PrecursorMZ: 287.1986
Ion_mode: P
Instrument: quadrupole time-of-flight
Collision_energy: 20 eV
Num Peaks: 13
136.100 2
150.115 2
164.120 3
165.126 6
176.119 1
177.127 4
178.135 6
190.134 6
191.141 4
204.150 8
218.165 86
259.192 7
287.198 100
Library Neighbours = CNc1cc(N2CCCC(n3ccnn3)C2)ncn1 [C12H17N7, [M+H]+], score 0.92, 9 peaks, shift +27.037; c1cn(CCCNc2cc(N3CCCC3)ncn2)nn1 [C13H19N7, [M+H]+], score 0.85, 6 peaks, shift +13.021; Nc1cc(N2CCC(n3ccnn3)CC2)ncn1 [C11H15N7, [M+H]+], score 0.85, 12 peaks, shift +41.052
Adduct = [M+H]+
Candidate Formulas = C14H26F4O (-2.3 ppm), C15H22N6 (+2.5 ppm), C14H27ClN4 (-3.8 ppm), C14H26N2O4 (+7.2 ppm); 9 CHNOPSFCl formulas within 10 ppm
Formula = C15H22N6
Smiles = CCc1cc(N2CCCC(n3ccnn3)C2)nc(CC)n1
